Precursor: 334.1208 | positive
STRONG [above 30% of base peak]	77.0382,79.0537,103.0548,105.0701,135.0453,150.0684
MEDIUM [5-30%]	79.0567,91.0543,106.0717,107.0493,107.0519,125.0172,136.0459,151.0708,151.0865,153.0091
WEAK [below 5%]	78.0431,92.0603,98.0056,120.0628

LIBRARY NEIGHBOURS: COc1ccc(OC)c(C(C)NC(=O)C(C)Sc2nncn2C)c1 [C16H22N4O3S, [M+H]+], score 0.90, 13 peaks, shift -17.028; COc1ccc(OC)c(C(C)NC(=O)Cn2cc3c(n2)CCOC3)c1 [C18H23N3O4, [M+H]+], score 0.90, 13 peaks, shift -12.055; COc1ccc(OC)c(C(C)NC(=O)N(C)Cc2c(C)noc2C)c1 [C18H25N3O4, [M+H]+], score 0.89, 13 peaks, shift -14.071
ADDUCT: [M+H]+
CANDIDATE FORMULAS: C16H19N3O3S (-3.6 ppm), C9H19N9OS2 (-5.6 ppm), C16H17ClFN5 (-6.4 ppm), C19H15N3O3 (+6.6 ppm), C21H16FNO2 (-9.0 ppm); 69 CHNOPSFCl formulas within 10 ppm
FORMULA: C16H19N3O3S
PRECURSOR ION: C16H20N3O3S+
FRAGMENTS: 135.0453 C8H7O2+, 125.0172 C5H5N2S+, 107.0493 C7H7O+, 105.0701 C8H9+, 103.0548 C8H7+, 91.0543 C7H7+, 79.0537 C6H7+, 77.0382 C6H5+
DIAGNOSTIC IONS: 91.0543 = benzyl/tropylium, 77.0382 = phenyl
SMILES: n1cccnc1SCC(=O)NC(C)c1cc(OC)ccc1OC
INSTRUMENT: Bruker timsTOF Pro 2
COLLISION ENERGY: 60 eV
CCS: 181.3
